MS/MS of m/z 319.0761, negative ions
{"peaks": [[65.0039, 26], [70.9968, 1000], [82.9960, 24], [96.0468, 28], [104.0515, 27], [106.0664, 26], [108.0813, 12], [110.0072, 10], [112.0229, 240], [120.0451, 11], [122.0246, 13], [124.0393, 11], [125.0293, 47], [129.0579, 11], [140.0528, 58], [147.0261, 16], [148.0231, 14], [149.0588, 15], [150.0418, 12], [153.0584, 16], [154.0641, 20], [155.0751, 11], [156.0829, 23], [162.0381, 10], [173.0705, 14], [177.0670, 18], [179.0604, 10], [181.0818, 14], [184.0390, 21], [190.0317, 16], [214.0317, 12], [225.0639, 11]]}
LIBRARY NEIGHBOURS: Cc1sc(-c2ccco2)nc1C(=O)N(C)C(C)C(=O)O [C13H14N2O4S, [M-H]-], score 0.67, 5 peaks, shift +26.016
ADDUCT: [M-H]-
CANDIDATE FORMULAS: C15H16N2O4S (+0.9 ppm), C7H15ClF2N6O4 (+7.0 ppm), C11H12N8O2S (+9.3 ppm); 79 CHNOPSFCl formulas within 10 ppm
FORMULA: C15H16N2O4S
SMILES: c1(C(=O)N(C)C2CCCc3nc(C)sc32)cc(C(=O)O)co1
NAME: 5-[methyl(2-methyl-4,5,6,7-tetrahydro-1,3-benzothiazol-7-yl)carbamoyl]furan-3-carboxylic acid
INSTRUMENT: Bruker timsTOF Pro 2
COLLISION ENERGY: 60 eV
CCS: 187.9
